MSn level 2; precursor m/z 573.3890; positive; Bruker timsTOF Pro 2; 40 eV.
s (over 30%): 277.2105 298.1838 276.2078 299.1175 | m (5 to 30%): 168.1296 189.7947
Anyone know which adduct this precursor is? [2M+Na]+
What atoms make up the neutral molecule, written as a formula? C16H25N3O
